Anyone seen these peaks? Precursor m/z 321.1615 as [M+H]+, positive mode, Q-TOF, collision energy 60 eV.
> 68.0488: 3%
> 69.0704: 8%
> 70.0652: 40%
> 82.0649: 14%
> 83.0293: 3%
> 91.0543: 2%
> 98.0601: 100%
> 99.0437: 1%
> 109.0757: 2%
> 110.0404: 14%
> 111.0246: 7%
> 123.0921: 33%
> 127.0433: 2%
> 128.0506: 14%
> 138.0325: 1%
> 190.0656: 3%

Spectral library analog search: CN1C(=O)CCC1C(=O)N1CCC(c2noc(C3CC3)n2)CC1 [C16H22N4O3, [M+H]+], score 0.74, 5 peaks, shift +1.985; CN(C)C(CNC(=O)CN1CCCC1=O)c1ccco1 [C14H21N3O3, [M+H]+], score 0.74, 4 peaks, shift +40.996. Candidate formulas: C10H21FN8OS (-0.3 ppm), C17H21FN2O3 (+1.9 ppm), C14H26Cl2N4 (+2.4 ppm), C15H18F2N6 (-5.9 ppm); 33 CHNOPSFCl formulas within 10 ppm. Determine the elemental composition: C17H21FN2O3. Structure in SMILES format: O=C1CCCC(C(=O)Nc2ccc(F)cc2OC2CCCC2)N1.
